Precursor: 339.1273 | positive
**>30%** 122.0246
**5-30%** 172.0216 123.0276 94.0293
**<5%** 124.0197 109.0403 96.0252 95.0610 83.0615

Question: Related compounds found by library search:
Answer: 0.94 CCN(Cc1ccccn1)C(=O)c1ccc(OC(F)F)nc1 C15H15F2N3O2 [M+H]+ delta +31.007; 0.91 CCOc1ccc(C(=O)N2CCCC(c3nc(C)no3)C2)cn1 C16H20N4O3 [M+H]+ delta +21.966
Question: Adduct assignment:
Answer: [M+H]+
Question: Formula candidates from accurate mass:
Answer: C12H23ClF4N2S (-1.9 ppm), C15H16F2N4O3 (+2.9 ppm), C12H20ClF5N2O (+4.7 ppm), C10H17ClF2N8O (+5.4 ppm); 68 CHNOPSFCl formulas within 10 ppm
Question: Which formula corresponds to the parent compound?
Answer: C15H16F2N4O3
Question: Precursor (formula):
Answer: C15H17F2N4O3+
Question: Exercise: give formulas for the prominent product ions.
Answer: 172.0216 C7H4F2NO2+
Question: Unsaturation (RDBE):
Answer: 9
Question: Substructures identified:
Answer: amide; pyridine; pyrazole
Question: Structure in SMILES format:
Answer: Cn1cc(C2OCCC2NC(=O)c2ccc(OC(F)F)nc2)cn1
Question: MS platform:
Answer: Bruker timsTOF Pro 2
Question: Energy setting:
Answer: 60 eV
Question: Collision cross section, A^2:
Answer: 185.9
